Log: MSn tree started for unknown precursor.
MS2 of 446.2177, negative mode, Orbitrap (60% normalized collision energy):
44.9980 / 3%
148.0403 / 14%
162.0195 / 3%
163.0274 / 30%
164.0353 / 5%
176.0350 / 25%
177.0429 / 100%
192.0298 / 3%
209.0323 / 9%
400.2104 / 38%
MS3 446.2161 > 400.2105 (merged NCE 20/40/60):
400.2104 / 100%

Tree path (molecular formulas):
C24H32NO7- -(CH2O2)-> C23H30NO5-
Adduct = [M+HCOO]-
Formula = C23H31NO5
Class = Isoindoles and derivatives / Isoindolines
Name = Chartarlactam J
Smiles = CC1CCC2C(C)(C)C(O)C(O)CC2(C)C12Cc1c(O)cc3c(c1O2)CNC3=O
